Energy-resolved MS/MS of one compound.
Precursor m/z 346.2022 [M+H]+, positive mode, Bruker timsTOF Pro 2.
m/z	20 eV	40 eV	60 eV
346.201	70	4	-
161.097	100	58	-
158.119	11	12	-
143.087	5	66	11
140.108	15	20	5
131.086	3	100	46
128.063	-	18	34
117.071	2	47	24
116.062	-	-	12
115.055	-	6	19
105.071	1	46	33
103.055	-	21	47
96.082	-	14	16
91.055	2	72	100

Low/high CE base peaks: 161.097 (C11H13O+) / 91.055 (C7H7+).
- Assign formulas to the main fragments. 161.097 C11H13O+, 158.119 C8H16NO2+, 143.087 C11H11+, 140.108 C8H14NO+, 131.086 C10H11+, 128.063 C10H8+, 117.071 C9H9+, 116.062 C9H8+
- Candidate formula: C20H27NO4
- What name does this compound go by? 3-[1-(4-phenyloxane-4-carbonyl)piperidin-3-yl]propanoic acid
- Deduced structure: O=C(O)CCC1CCCN(C(=O)C2(c3ccccc3)CCOCC2)C1
